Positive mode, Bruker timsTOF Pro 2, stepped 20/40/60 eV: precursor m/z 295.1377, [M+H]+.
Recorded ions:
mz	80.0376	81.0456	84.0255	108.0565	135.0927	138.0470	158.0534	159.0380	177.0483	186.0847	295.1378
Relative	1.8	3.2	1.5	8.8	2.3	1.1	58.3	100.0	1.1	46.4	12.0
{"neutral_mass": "294.1292", "precursor_ion": "C14H17F2N4O+", "fragments": "186.0847 C8H10F2N3+, 159.0380 C6H5F2N2O+, 158.0534 C6H6F2N3+", "formula": "C14H16F2N4O", "rdbe": "8", "groups": "amide; pyridine; pyrazole", "smiles": "CCN(C(=O)c1cc(C(F)F)n(C)n1)c1ncccc1C", "name": "5-(difluoromethyl)-N-ethyl-1-methyl-N-(3-methylpyridin-2-yl)-1H-pyrazole-3-carboxamide"}
